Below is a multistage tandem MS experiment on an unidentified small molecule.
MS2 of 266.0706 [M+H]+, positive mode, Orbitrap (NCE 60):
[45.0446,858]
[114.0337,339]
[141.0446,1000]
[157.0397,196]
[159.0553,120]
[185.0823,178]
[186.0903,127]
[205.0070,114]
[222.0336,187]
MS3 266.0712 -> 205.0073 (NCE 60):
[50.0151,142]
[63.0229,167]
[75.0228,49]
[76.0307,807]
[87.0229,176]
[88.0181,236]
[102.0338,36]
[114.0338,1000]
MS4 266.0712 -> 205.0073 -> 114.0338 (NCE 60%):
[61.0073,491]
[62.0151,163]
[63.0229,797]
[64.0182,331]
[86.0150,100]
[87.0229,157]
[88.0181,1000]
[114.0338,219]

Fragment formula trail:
C10H12N5O2S+ -(CH7N3)-> C9H5N2O2S+
Formula: C10H11N5O2S
Q: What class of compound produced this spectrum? Benzene and substituted derivatives / Benzenesulfonamides
Can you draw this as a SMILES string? Nc1cc(Nc2ccc(S(N)(=O)=O)cc2)ncn1
Can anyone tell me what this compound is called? 4-[(6-AMINO-4-PYRIMIDINYL)AMINO]BENZENESULFONAMIDE
